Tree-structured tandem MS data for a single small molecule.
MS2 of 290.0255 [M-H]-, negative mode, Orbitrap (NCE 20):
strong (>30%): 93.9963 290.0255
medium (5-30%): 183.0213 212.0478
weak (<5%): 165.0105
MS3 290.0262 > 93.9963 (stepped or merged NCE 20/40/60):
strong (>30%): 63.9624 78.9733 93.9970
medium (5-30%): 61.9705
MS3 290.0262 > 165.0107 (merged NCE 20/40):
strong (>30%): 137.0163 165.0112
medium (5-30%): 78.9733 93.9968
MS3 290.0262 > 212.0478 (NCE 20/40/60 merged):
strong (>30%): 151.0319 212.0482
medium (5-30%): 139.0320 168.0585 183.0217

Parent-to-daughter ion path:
C11H13ClNO4S- -(C10H9ClO2)-> CH4NO2S-
C11H13ClNO4S- -(C2H7NO3S)-> C9H6ClO-
C11H13ClNO4S- -(CH2O2S)-> C10H11ClNO2-
- Which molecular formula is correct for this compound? C11H14ClNO4S
- Connectivity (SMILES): CS(=O)(=O)NCC(Cc1ccc(Cl)cc1)C(=O)O
